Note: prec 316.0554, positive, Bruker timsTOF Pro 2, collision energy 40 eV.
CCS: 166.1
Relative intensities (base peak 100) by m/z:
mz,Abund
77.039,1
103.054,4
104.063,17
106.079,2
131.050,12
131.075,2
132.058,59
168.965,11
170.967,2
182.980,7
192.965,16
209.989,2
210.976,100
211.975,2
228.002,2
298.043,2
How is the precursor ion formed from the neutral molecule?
[M+H]+
Determine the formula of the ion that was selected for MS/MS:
C13H19BrNO3+
Formula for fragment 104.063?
C8H8+
Assign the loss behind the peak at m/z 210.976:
C4H11NO2
Q: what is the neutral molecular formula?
C13H18BrNO3
Connectivity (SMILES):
CCc1ccc(Br)cc1C(=O)NC(C)(CO)CO
